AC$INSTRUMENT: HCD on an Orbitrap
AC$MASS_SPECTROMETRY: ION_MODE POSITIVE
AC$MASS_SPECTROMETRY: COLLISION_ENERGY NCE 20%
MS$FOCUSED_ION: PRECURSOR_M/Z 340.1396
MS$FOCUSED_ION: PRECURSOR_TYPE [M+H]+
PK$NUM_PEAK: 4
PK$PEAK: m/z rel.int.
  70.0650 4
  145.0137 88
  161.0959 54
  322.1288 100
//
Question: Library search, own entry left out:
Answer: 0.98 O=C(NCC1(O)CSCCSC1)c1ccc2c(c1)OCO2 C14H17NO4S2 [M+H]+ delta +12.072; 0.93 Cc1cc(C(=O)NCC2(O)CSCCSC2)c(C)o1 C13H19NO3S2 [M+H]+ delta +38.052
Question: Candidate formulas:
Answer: C13H21F3N3O2P (-0.1 ppm), C14H21ClF3N3O (-0.6 ppm), C17H25NO2S2 (-1.0 ppm), C17H20ClF2N3 (+2.8 ppm), C10H22N5O6P (+4.6 ppm); 25 CHNOPSFCl formulas within 5 ppm
Question: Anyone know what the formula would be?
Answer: C17H25NO2S2
Question: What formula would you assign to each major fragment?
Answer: 322.1288 C17H24NOS2+, 161.0959 C11H13O+, 145.0137 C6H9S2+, 70.0650 C4H8N+
Question: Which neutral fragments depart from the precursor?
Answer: H2O (water) to 322.1288
Question: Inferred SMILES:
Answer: CC(C)(C)c1ccc(C(=O)NCC2(O)CSCCSC2)cc1
